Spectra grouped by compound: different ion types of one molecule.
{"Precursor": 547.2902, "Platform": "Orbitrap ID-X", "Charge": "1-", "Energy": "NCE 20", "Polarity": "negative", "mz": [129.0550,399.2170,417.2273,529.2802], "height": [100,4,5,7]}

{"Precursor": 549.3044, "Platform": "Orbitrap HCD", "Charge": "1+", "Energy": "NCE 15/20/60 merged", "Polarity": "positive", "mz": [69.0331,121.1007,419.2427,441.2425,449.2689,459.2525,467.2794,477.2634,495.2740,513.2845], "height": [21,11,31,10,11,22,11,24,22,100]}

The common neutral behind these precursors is 548.2975 from 547.2902 as [M-H]-, 548.2971 from 549.3044 as [M+H]+.
Which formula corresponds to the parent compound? C30H44O9
Label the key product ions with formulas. from the [M+H]+ precursor, 513.2845 C30H41O7+; 495.2740 C30H39O6+; 477.2634 C30H37O5+; 419.2427 C24H35O6+; 69.0331 C4H5O+
Chemical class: Lipids and lipid-like molecules > Prenol lipids
What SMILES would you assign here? CC(CC(=O)CC(C)(O)C1CC(=O)C2(C)C3=C(C(=O)C(O)C12C)C1(C)CCC(O)C(C)(C)C1CC3O)C(=O)O
Any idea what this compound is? 20-Hydroxylganoderic acid G
Most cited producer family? Ganodermataceae
